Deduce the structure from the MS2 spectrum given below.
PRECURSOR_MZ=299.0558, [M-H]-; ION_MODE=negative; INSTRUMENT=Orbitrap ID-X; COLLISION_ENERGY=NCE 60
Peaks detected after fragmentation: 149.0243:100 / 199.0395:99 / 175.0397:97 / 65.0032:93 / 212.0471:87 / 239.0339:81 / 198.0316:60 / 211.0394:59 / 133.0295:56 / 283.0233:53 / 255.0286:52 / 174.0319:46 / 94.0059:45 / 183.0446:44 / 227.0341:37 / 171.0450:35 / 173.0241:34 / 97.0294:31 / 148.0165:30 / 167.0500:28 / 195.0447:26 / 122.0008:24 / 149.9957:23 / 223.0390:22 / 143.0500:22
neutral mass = 300.0634
precursor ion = C16H11O6-
fragments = 239.0339 C14H7O4-; 175.0397 C10H7O3-; 149.0243 C8H5O3-
formula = C16H12O6
rdbe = 11
class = Isoflav-2-enes
np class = Shikimates and Phenylpropanoids > Isoflavonoids > Isoflavones
groups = phenol, methoxy, benzene ring
smiles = COc1cc(O)cc2occ(-c3ccc(O)cc3O)c(=O)c12
name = Barpisoflavone A
